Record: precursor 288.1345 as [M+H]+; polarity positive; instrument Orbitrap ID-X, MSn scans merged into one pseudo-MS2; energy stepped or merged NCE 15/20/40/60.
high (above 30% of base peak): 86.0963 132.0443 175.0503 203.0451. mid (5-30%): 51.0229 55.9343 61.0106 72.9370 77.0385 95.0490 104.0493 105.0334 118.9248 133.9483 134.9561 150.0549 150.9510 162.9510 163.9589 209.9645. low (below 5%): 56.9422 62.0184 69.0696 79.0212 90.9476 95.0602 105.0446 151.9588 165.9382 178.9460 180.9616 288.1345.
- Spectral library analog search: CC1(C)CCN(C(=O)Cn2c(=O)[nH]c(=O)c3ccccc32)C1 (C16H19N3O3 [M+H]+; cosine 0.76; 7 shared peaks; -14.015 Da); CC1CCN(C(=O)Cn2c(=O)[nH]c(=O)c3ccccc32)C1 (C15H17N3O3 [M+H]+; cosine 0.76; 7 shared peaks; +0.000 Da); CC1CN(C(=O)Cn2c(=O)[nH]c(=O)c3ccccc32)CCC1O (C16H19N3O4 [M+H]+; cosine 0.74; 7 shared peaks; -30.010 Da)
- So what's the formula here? C15H17N3O3
- Product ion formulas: 203.0451 C10H7N2O3+, 175.0503 C9H7N2O2+, 86.0963 C5H12N+
- Observed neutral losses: C5H11N (piperidine) to 203.0451
- Assigned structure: c12ccccc1c(=O)[nH]c(=O)n2CC(=O)N1CCCCC1
